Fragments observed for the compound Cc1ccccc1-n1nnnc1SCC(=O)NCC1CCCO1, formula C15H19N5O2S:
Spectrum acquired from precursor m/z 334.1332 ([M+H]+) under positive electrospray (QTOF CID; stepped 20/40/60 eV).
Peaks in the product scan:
+++ over 30%: [85.065 [C5H9O+], 133.076, 174.059 [C7H12NO2S+]]
++ 5 to 30%: [67.055 [C5H7+], 83.049 [C5H7O+], 100.076 [C5H10NO+], 102.001 [C3H4NOS+], 102.038 [C4H8NS+], 146.064 [C6H12NOS+], 156.048 [C7H10NOS+], 163.033, 177.049, 205.043, 334.133 [C15H20N5O2S+]]
CCS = 179.9
